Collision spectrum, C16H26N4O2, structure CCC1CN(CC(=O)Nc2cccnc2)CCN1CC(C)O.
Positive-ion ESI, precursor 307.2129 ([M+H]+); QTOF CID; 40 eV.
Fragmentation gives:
156.126 999
185.166 935
84.082 766
102.092 610
125.108 578
111.092 546
86.096 295
95.061 287
100.076 283
107.061 266
112.113 260
126.117 260
CCS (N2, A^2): 178.3
